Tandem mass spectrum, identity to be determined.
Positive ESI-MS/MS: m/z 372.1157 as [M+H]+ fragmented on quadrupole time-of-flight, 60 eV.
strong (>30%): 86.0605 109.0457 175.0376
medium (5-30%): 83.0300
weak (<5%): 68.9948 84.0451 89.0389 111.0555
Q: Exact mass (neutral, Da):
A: 371.1093
Q: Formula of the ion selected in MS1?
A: C16H17F3N3O4+
Q: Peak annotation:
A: 175.0376 C8H6F3O+; 86.0605 C4H8NO+
Q: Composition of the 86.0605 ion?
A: C4H8NO+
Q: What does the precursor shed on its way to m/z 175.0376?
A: C8H11N3O3
Q: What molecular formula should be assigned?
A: C16H16F3N3O4
Q: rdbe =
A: 9
Q: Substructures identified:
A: amide, benzene ring, morpholine, trifluoromethyl
Q: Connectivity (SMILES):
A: Cc1nc(C2COCCN2C(=O)Cc2cccc(OC(F)(F)F)c2)no1
